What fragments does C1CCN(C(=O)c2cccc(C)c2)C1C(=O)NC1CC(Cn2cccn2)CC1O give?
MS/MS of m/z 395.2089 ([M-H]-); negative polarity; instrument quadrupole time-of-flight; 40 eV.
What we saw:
strong (>30%): 67.030
medium (5-30%): 96.045 134.060 134.074 135.043 139.051 160.076 188.106 206.093 214.104 231.115 393.195 395.209
